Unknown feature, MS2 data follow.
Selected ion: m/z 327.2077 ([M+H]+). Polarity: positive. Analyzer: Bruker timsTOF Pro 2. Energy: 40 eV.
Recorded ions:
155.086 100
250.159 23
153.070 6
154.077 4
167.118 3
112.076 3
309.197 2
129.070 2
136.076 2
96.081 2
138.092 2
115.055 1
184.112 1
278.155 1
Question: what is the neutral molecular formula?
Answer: C20H26N2O2
Question: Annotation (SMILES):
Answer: c1ccc2ccc(CCN3CCCC(O)(CC(=O)NC)C3)cc2c1
Question: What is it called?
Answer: 2-{3-hydroxy-1-[2-(naphthalen-2-yl)ethyl]piperidin-3-yl}-N-methylacetamide
